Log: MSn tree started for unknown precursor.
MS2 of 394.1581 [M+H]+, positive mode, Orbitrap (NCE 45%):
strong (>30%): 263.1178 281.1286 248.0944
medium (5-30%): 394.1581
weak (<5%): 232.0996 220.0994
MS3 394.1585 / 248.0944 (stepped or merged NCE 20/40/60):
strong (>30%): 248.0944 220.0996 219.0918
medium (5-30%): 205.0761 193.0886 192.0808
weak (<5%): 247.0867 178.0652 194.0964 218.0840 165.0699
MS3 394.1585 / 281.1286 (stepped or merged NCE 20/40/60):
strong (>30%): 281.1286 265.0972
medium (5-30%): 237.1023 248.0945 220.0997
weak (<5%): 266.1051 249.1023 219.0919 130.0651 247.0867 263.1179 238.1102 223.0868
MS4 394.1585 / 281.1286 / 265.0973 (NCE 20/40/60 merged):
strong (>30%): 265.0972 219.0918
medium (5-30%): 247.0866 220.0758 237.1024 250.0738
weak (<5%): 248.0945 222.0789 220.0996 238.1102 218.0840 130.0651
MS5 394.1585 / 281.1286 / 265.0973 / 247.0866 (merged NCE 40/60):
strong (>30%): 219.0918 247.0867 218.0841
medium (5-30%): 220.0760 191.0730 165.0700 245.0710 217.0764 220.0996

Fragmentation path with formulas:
C22H24N3O2S+, minus C6H12NOS gives C16H12N2O+
Neutral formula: C22H23N3O2S. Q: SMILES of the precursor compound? n1c(C(=O)N2CCSCC2)cc(Nc2cccc(OC)c2)c2cc(C)ccc12. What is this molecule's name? N-(3-METHOXYPHENYL)-6-METHYL-2-(THIOMORPHOLINE-4-CARBONYL)QUINOLIN-4-AMINE.
